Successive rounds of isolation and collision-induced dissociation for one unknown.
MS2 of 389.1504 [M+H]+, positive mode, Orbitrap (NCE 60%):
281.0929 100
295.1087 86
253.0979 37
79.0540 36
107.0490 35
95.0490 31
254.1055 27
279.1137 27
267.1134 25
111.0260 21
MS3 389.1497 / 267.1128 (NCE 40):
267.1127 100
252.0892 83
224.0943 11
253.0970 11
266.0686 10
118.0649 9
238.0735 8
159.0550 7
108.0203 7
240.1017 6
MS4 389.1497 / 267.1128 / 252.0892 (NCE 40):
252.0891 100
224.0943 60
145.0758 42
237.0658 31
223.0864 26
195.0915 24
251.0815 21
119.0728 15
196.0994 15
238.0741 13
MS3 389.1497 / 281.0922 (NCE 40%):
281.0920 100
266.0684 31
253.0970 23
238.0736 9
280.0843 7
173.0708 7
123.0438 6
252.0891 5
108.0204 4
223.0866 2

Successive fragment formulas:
C23H21N2O4+, minus C7H6O2 gives C16H15N2O2+, minus CH3 gives C15H12N2O2+
C23H21N2O4+, minus C7H8O gives C16H13N2O3+
1. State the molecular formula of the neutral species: C23H20N2O4
2. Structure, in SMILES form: c1cccc(OCC(=O)Nc2cccc(-c3nc4cc(OC)ccc4o3)c2C)c1
3. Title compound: N-[3-(5-methoxy-1,3-benzoxazol-2-yl)-2-methylphenyl]-2-phenoxyacetamide
